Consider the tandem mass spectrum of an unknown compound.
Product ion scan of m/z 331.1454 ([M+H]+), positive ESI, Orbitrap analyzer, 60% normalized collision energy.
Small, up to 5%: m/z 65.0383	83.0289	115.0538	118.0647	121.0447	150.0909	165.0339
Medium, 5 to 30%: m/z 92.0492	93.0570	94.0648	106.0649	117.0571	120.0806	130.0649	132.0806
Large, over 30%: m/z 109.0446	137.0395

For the [M+H]+ case the neutral comes to 331.1454 - 1.0073 = 330.1381 Da.
Formula: C18H19FN2O3, +0.5 ppm, RDBE 10 (one of 28 candidates at 5 ppm).
Breaking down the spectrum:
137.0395 C8H6FO+, loss of C10H14N2O2
132.0806 C9H10N+, loss of C9H10FNO3
120.0806 C8H10N+, loss of C10H10FNO3
117.0571 C8H7N+, loss of C10H13FNO3
109.0446 C7H6F+, loss of C11H14N2O3; fluorobenzyl
94.0648 C6H8N+, loss of C12H12FNO3
92.0492 C6H6N+, loss of C12H14FNO3
This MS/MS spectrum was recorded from c1(F)ccc2c(c1)CC(C(=O)NCC(CO)Cc1cccnc1)O2, which has the formula C18H19FN2O3.
